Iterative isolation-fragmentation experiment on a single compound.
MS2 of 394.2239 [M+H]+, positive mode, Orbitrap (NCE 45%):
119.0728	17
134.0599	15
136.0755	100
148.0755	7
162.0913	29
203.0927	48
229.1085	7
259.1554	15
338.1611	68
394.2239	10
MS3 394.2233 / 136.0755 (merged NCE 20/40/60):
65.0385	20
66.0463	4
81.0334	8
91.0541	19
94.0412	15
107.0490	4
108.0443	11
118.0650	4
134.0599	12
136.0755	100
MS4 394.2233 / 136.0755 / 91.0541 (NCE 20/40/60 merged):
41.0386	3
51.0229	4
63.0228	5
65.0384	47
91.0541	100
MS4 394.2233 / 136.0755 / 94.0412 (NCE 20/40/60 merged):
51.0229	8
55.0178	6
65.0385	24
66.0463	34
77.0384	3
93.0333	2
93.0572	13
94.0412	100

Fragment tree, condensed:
C22H28N5O2+, minus C14H18N4O gives C8H10NO+, minus CH3NO gives C7H7+
C22H28N5O2+, minus C14H18N4O gives C8H10NO+, minus C2H4N gives C6H6O+
What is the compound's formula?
C22H27N5O2
Annotated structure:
CCC(C)n1ncn(-c2ccc(N3CCN(c4ccc(O)cc4)CC3)cc2)c1=O
